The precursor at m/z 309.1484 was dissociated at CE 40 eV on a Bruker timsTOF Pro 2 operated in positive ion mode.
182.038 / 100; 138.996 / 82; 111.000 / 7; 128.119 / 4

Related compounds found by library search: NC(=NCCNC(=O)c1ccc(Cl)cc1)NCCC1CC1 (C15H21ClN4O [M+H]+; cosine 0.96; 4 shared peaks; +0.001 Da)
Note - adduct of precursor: [M+H]+
Neutral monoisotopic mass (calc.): 308.1404
What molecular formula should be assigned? C15H21ClN4O
Major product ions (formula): 182.038 C9H9ClNO+, 138.996 C7H4ClO+, 128.119 C6H14N3+, 111.000 C6H4Cl+
Structural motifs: amide, guanidine, benzene ring, aryl chloride
Please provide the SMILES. NC(=NCCNC(=O)c1ccc(Cl)cc1)NCC1CCC1
